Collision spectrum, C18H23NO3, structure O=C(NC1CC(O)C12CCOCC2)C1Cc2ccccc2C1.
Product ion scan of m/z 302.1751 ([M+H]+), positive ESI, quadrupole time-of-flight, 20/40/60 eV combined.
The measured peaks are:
mass | Relative intensity
302.1756 | 0.27
284.1650 | 0.08
140.1073 | 0.31
123.0809 | 0.06
117.0703 | 1.00
115.0546 | 0.28
91.0546 | 0.14
